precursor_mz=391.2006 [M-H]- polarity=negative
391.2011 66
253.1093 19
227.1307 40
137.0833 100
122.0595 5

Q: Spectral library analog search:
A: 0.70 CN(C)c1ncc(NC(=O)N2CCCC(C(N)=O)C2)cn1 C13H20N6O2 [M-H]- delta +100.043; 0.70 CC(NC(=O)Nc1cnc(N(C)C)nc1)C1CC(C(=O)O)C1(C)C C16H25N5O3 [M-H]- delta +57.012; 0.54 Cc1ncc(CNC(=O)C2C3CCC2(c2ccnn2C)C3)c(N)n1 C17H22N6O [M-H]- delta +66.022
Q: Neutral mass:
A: 392.2073
Q: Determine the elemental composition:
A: C20H24N8O
Q: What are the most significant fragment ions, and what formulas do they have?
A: 253.1093 C14H13N4O-; 227.1307 C13H15N4-; 137.0833 C6H9N4-
Q: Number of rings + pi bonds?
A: 13
Q: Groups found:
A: urea, benzene ring, pyrimidine
Q: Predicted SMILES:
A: CN(C)c1ncc(NC(=O)NC2CCc3nnc(Cc4ccccc4)n3C2)cn1
Q: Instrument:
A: Bruker timsTOF Pro 2
Q: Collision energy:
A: 20 eV
Q: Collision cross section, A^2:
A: 202.2
